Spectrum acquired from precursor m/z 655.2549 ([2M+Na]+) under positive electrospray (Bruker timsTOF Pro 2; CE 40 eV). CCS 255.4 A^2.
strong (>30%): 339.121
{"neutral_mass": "316.1324", "formula": "C19H16N4O", "fragments": "339.121 C19H16N4NaO+"}
